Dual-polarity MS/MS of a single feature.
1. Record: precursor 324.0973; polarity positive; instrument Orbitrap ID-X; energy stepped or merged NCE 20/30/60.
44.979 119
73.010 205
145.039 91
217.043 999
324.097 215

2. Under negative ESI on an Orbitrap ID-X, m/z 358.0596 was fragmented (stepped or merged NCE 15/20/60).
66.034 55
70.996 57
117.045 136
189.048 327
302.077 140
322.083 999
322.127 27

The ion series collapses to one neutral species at 323.0900 from 324.0973 as [M+H]+, 323.0902 from 358.0596 as [M+Cl]-.
Top-ranked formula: C15H15F2N3OS. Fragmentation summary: from the [M+H]+ precursor, 217.043 C11H9N2OS+; 145.039 C8H5N2O+. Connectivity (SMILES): Cc1csc(-c2ccc(NC(=O)N3CCC(F)(F)C3)cc2)n1.
